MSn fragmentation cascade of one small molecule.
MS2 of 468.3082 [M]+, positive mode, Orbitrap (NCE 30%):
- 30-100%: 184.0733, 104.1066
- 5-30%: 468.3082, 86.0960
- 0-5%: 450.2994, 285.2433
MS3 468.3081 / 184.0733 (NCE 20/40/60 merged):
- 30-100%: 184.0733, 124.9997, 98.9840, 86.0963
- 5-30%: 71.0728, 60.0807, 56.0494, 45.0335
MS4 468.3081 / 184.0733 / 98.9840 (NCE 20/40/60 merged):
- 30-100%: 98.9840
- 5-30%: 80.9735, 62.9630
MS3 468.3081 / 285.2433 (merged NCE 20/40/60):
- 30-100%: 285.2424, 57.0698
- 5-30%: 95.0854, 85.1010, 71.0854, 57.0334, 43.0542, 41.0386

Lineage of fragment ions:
C22H47NO7P+, minus C17H32O3 gives C5H15NO4P+, minus C5H11N gives H4O4P+
C22H47NO7P+, minus C5H14NO4P gives C17H33O3+
State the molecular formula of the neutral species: C22H47NO7P+
Biosynthetic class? Fatty acids > Glycerophospholipids
What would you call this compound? 1-Myristoyl-sn-glycero-3-phosphocholine
Give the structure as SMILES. CCCCCCCCCCCCCC(=O)OCC(O)COP(=O)(O)OCC[N+](C)(C)C
Natural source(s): Homo sapiens
